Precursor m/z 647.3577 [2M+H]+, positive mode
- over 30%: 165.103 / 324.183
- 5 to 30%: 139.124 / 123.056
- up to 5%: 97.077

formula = C18H21N5O
groups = amide, benzene ring, pyrazole
smiles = CCCn1nc(C)c(C(=O)Nc2cccc(-c3ccn[nH]3)c2)c1C
instrument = Bruker timsTOF Pro 2
collision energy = 60 eV
ccs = 273.6
